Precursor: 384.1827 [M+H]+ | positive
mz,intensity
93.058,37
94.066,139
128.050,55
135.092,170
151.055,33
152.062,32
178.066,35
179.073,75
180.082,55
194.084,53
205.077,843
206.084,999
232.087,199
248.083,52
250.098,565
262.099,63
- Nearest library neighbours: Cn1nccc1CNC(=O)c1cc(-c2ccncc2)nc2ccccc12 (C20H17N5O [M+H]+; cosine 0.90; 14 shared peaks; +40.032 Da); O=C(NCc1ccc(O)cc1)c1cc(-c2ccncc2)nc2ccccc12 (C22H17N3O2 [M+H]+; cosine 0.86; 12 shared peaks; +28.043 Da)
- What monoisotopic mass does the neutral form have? 383.1746
- Which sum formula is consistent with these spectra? C23H21N5O
- Does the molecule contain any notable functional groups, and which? amide; benzene ring; pyridine; pyrazole
- Structure, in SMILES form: Cn1nc(C2CC2)cc1CNC(=O)c1cc(-c2ccncc2)nc2ccccc12
- Instrument: Bruker timsTOF Pro 2
- Energy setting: 60 eV
- Collision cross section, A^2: 197.2
